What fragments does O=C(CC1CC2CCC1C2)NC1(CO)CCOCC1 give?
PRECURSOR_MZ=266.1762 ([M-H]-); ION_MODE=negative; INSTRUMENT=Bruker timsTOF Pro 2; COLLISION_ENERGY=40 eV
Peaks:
High (30-100%):
152.108 [C9H14NO-], 206.156 [C13H20NO-]
Mid (5-30%):
135.082 [C9H11O-], 151.112, 153.092 [C9H13O2-], 236.165 [C14H22NO2-], 264.160, 266.176 [C15H24NO3-]
Low (0-5%):
186.130 [C13H16N-], 188.144 [C13H18N-], 218.153 [C14H20NO-]
Collision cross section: 167.9
